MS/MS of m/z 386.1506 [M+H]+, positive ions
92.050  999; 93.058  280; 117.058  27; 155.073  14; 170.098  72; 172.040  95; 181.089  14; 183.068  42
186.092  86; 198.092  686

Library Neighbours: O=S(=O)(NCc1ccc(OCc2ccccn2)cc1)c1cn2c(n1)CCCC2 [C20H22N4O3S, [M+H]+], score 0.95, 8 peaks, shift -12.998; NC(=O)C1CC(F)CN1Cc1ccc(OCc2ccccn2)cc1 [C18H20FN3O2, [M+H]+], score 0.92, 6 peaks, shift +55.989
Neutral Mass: 385.1426
Formula: C23H19N3O3
Groups: amide, benzene ring, pyridine
Smiles: O=C(NCc1ccc(OCc2ccccn2)cc1)c1c[nH]c(=O)c2ccccc12
Instrument: Bruker timsTOF Pro 2
Collision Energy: 40 eV
Ccs: 180.5
